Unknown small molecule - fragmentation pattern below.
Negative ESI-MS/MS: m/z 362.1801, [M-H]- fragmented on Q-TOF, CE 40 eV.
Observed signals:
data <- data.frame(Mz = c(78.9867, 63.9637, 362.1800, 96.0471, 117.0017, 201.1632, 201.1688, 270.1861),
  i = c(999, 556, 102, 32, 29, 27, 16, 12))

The [M-H]- assignment implies a neutral mass of 362.1801 + 1.0073 = 363.1874 Da.
Candidate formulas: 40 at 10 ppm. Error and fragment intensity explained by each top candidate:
C20H29NO3S +1.5 ppm, 100%
C17H30FNO4S -1.6 ppm, 100%
C10H27F2N7O3S +2.6 ppm, 100%
C14H30N5O2PS +4.4 ppm, 100%
Parsimony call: C20H29NO3S (+1.5 ppm, RDBE 7) beats C17H30FNO4S, which covers the fragments equally but needs more heteroatom kinds.
Key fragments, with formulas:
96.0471 C5H6NO-, loss of C15H22O2S
78.9867 CH3O2S-, loss of C19H25NO
63.9637 O2S-, loss of C20H28NO
Structure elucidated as CC(C)(C)c1ccc(C2(C(=O)NC3CCS(=O)(=O)C3)CCCC2)cc1; its formula is C20H29NO3S.
